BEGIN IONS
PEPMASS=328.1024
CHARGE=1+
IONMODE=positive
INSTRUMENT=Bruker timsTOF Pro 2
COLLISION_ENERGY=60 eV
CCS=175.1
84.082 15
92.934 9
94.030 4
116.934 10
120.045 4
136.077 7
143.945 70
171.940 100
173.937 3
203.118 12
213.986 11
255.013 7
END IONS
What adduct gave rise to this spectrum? [M+H]+
Molecular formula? C14H22BrN3O
Enter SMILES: CNCC1CCCN1C(=O)c1cc(Br)cn1C(C)C
